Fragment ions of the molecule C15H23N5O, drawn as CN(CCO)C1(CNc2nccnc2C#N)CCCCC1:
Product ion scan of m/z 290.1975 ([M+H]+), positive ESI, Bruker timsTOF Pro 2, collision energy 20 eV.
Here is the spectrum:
76.0764 | 437 "C3H10NO+"
95.0860 | 120 "C7H11+"
121.0507 | 98 "C5H5N4+"
133.0512 | 151 "C6H5N4+"
215.1299 | 1000 "C12H15N4+"
290.1983 | 119 "C15H24N5O+"
Collision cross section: 168.4
